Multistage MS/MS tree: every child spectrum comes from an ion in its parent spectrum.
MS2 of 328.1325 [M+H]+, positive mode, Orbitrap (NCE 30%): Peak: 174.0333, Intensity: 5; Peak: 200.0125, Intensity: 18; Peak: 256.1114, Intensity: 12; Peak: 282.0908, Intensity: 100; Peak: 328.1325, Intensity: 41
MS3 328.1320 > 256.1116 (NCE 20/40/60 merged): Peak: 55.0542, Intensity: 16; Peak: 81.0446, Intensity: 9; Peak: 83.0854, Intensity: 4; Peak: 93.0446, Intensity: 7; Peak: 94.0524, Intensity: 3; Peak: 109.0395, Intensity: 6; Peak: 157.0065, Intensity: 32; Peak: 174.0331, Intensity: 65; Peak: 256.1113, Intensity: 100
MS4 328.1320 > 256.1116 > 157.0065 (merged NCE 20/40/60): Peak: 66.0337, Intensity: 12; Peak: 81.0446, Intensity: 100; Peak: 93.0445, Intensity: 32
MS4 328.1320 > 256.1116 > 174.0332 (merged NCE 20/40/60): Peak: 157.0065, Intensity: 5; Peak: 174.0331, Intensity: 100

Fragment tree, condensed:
C14H22N3O4S+ -(C3H4O2)-> C11H18N3O2S+ -(C6H13N)-> C5H5N2O2S+
C14H22N3O4S+ -(C3H4O2)-> C11H18N3O2S+ -(C6H10)-> C5H8N3O2S+
FORMULA: C14H21N3O4S
SMILES: C1CCC(Nc2ccncc2S(=O)(=O)NC(=O)OCC)CC1
NAME: ethyl [4-(cyclohexylamino)-3-pyridinyl]sulfonylcarbamate
